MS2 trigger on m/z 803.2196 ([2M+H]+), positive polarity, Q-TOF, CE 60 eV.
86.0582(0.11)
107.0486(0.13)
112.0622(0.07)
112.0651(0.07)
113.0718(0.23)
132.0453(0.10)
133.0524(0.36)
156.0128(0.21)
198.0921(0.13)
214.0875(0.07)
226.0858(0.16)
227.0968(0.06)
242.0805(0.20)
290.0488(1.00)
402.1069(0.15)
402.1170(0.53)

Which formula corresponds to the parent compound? C19H19N3O5S
Precursor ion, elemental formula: C38H39N6O10S2+
Which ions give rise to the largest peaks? 290.0488 C14H12NO4S+; 198.0921 C13H12NO+; 132.0453 C8H6NO+; 113.0718 C5H9N2O+; 107.0486 C7H7O+
Any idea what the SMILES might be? Cc1noc(NS(=O)(=O)c2ccc(NC(=O)COc3ccccc3)cc2)c1C
